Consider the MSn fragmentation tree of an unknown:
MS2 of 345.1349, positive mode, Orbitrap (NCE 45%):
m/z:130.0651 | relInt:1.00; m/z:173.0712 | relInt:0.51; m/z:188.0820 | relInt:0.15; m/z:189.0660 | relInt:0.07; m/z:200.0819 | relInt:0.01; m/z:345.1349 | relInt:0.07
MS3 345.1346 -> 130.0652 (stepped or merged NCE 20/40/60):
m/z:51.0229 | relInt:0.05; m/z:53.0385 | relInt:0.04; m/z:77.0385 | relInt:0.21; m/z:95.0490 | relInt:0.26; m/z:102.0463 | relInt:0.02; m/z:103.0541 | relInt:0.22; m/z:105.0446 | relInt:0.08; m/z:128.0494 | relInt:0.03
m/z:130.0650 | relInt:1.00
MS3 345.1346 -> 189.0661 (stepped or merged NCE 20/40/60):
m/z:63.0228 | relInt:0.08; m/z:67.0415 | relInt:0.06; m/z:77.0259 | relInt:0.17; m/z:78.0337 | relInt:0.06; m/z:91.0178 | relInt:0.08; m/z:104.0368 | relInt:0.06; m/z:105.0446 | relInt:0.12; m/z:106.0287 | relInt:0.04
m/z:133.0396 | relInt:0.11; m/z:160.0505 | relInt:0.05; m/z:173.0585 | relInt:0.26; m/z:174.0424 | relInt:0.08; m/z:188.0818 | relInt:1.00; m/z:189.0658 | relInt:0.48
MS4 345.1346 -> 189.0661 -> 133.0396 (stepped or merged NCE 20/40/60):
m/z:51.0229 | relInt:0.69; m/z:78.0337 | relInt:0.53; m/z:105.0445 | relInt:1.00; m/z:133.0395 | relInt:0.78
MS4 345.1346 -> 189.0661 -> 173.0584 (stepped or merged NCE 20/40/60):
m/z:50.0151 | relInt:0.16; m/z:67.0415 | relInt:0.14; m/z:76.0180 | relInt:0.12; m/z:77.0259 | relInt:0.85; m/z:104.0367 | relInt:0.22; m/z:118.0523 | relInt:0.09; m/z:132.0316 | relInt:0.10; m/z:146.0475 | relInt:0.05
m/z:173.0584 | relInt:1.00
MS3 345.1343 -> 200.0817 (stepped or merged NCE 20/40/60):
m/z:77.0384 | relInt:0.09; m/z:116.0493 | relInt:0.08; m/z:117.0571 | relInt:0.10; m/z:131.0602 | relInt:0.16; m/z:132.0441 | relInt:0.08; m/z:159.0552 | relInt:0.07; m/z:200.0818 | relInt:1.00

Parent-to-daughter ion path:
C20H17N4O2+ -(C11H9N3O2)-> C9H8N+
C20H17N4O2+ -(C9H7NO)-> C11H10N3O+
Q: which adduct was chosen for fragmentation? [M+H]+. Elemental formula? C20H16N4O2. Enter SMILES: c1cc(-c2noc(Cc3c[nH]c4ccccc34)n2)cc2nc(CC)oc12. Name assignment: 2-ETHYL-5-{5-[(1H-INDOL-3-YL)METHYL]-1,2,4-OXADIAZOL-3-YL}-1,3-BENZOXAZOLE.
